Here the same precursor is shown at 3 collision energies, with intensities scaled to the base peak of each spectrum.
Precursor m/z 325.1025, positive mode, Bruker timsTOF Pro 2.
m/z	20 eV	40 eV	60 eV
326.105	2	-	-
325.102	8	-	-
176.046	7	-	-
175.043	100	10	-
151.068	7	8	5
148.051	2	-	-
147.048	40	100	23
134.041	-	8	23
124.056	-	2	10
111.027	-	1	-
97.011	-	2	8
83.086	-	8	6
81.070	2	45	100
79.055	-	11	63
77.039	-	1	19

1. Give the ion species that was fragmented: [M+H]+
2. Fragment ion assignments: 147.048 C6H11O2S+, 81.070 C6H9+
3. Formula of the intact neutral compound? C15H17FN2O3S
4. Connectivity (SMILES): o1nc(-c2cc(F)ccc2C)nc1CC1CCCS(=O)(=O)C1
